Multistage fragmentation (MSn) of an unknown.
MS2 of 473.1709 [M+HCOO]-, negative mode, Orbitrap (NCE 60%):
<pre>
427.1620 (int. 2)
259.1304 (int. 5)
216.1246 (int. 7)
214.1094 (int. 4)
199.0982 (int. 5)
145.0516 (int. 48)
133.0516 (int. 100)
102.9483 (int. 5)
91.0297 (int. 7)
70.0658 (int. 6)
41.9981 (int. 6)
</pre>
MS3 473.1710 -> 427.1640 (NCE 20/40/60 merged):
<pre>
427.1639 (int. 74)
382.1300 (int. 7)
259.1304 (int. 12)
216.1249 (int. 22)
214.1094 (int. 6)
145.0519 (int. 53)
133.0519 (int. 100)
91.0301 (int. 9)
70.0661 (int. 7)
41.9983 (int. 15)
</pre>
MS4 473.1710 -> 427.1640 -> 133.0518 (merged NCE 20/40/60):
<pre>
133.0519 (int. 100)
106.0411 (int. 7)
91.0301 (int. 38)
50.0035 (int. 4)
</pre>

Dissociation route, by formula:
C22H26ClN6O4- -(CH2O2)-> C21H24ClN6O2- -(C15H19ClN2O2)-> C6H5N4-
FORMULA	C21H25ClN6O2
NAME	capivasertib
SMILES	c1cc2c(N3CCC(N)(C(=O)NC(CCO)c4ccc(Cl)cc4)CC3)ncnc2[nH]1
